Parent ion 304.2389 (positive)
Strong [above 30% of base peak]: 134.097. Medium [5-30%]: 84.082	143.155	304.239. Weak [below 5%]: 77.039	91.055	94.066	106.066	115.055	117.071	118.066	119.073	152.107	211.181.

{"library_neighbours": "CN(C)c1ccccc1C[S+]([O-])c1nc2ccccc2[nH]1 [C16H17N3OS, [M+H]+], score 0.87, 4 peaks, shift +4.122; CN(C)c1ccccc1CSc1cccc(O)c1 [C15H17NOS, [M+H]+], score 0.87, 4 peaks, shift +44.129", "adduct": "[M+H]+", "formula": "C18H29N3O", "fragments": "143.155 C8H19N2+; 134.097 C9H12N+; 115.055 C9H7+; 94.066 C6H8N+; 84.082 C5H10N+", "diagnostic_ions": "84.082 = tetrahydropyridinium (piperidine type), 77.039 = phenyl", "groups": "amide; secondary amine; aniline nitrogen; benzene ring; piperidine", "smiles": "CC(C)NC1CCCN(C(=O)C(C)(C)Nc2ccccc2)C1", "instrument": "Bruker timsTOF Pro 2", "collision_energy": "20/40/60 eV combined", "ccs": "169.3"}
